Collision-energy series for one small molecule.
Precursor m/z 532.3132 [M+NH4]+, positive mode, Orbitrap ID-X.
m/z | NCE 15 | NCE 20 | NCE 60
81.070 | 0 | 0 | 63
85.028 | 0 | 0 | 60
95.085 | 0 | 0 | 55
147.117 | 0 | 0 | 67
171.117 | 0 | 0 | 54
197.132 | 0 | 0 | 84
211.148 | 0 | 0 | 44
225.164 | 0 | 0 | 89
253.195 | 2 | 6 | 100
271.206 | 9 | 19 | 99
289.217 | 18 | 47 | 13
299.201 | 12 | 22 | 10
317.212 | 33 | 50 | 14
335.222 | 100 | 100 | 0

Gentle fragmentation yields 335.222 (C20H31O4+) as the main ion, while stronger fragmentation makes 253.195 (C19H25+) the main ion.
Interpreted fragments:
335.222 C20H31O4+; 317.212 C20H29O3+; 299.201 C20H27O2+; 289.217 C19H29O2+; 271.206 C19H27O+; 253.195 C19H25+; 225.164 C17H21+; 211.148 C16H19+
Composition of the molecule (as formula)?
C26H42O10
Chemical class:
Lipids and lipid-like molecules > Fatty Acyls > Fatty acyl glycosides
Canonical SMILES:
CC1(CCOC2OC(CO)C(O)C(O)C2O)CCC23OC2(C1)C(O)CC1C(C)(C(=O)O)CCCC13C
